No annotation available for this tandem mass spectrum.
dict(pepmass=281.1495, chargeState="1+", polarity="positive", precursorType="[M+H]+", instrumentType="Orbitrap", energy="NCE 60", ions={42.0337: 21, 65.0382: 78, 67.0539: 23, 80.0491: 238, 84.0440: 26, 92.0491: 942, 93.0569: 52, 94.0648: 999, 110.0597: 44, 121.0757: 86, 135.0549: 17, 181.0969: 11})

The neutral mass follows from [M+H]+ as 281.1495 - 1.0073 = 280.1422 Da.
8 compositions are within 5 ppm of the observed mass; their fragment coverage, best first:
C14H20N2O4 -0.3 ppm, 100%
C15H21FN2S +4.6 ppm, 96%
C8H21N6O3P +3.4 ppm, 59%
C12H22F2N2OS +0.5 ppm, 58%
Fragment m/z 110.0597 (C6H8NO+) is derivable from C14H20N2O4 only; C15H21FN2S lacks the atoms for it.
The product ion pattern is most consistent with C14H20N2O4 (mass error -0.3 ppm, RDBE 6).
Formulas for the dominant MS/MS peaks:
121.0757 C7H9N2+, loss of C7H12O4
110.0597 C6H8NO+, loss of C8H13NO3
94.0648 C6H8N+, loss of C8H13NO4
93.0569 C6H7N+, loss of C8H14NO4
92.0491 C6H6N+, loss of C8H15NO4
80.0491 C5H6N+, loss of C9H15NO4
65.0382 C5H5+, loss of C9H16N2O4
Observed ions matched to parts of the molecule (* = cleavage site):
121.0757 *CN(*)Cc1cccnc1
94.0648 *Cc1cccnc1
93.0569 *Cc1cccnc1
92.0491 *Cc1cccnc1
All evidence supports C14H20N2O4 with the connectivity CC(C)(C)OC(=O)N(CCC(=O)O)Cc1cccnc1.
